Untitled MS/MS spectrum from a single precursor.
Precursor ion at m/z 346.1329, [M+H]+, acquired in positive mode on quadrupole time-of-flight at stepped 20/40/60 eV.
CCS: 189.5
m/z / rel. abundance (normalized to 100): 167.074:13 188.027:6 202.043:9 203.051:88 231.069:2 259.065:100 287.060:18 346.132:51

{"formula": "C18H20ClN3O2", "smiles": "CCN(C)C(=O)CNC(=O)c1cc(C2CC2)nc2ccc(Cl)cc12"}
